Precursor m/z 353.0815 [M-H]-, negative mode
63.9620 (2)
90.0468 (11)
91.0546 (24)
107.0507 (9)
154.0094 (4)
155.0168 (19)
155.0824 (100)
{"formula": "C15H18N2O6S", "precursor_ion": "C15H17N2O6S-", "fragments": "155.0824 C7H11N2O2-, 155.0168 C7H7O2S-, 91.0546 C7H7-", "smiles": "OC(=O)c1ccc(S(=O)(=O)N2CCC3OCC(=O)NC3C2)cc1C", "instrument": "Bruker timsTOF Pro 2", "collision_energy": "60 eV", "ccs": "182.8"}
